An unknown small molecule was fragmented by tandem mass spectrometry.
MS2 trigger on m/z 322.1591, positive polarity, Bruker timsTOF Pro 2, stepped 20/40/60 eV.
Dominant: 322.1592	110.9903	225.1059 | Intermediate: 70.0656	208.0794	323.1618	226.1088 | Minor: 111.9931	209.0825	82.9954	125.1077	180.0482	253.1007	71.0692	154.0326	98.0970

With [M+H]+ as the ion type, we get M = 322.1591 - 1.0073 = 321.1518.
Mass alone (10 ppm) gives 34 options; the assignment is C16H23N3O2S, error +2.3 ppm, RDBE 7.
Sub-formulas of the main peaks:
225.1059 C11H17N2OS+, loss of C5H7NO
208.0794 C11H14NOS+, loss of C5H10N2O
110.9903 C5H3OS+, loss of C11H21N3O
70.0656 C4H8N+, loss of C12H16N2O2S; pyrrolinium (proline/pyrrolidine immonium)
For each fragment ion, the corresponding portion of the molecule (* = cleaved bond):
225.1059 *NCC1CCCN(C(=O)c2ccsc2)C1
208.0794 *CC1CCCN(C(=O)c2ccsc2)C1
110.9903 *C(=O)c1ccsc1
70.0656 *C1CCCN1
Taken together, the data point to N-{[1-(thiophene-3-carbonyl)piperidin-3-yl]methyl}pyrrolidine-2-carboxamide (C16H23N3O2S; O=C(NCC1CCCN(C(=O)c2ccsc2)C1)C1CCCN1).
